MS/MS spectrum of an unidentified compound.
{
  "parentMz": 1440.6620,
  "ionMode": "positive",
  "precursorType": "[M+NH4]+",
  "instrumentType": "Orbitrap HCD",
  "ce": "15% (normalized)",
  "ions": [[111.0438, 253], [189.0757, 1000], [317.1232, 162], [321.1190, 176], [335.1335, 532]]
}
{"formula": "C66H102O33", "class": "Prenol lipids / Terpene glycosides", "np_class": "Terpenoids / Triterpenoids", "smiles": "CC(=O)OC1C(C)OC(OC(=O)C23CCC(C)(C)CC2C2=CCC4C5(C)CCC(OC6OC(C(=O)O)C(O)C(O)C6OC6OC(CO)C(O)C(O)C6O)C(C)(C=O)C5CCC4(C)C2(C)CC3O)C(OC2OC(C)C(OC3OCC(O)C(O)C3O)C(O)C2O)C1OC1OC(CO)C(O)C1O"}
